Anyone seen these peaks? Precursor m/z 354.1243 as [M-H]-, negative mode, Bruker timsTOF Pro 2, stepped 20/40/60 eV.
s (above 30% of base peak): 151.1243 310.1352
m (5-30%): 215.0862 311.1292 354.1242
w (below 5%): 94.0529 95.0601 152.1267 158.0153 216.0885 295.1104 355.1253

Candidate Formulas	C19H21ClF3N (+0.3 ppm), C14H21N5O4S (+0.4 ppm), C16H22ClF4NO (-2.9 ppm), C17H20F3N3S (-4.0 ppm), C13H25NO8S (+4.2 ppm); 73 CHNOPSFCl formulas within 10 ppm
Formula	C14H21N5O4S
Precursor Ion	C14H20N5O4S-
Fragments	310.1352 C13H20N5O2S-, 215.0862 C9H15N2O2S-, 151.1243 C9H15N2-
Smiles	Cc1nn(CC(C)C)c(C)c1S(=O)(=O)Nc1cnn(C)c1C(=O)O
